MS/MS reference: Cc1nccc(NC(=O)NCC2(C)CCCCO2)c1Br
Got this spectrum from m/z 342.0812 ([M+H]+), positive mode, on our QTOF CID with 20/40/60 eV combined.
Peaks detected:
(107.0604,2%) = C6H7N2+ | (108.0684,20%) = C6H8N2+ | (130.1231,5%) = C7H16NO+ | (186.9868,100%) = C6H8BrN2+ | (212.9661,13%) = C7H6BrN2O+ | (342.0817,23%) = C14H21BrN3O2+
CCS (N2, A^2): 169.2
